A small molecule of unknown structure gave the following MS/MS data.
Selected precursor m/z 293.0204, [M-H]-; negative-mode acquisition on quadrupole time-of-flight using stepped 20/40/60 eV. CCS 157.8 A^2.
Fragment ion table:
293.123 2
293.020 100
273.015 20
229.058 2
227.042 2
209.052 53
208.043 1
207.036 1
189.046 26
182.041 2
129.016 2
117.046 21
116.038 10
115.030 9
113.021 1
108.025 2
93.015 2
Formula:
C13H8F2N2O2S
Which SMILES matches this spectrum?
N#Cc1cccc(NS(=O)(=O)c2ccc(F)cc2F)c1
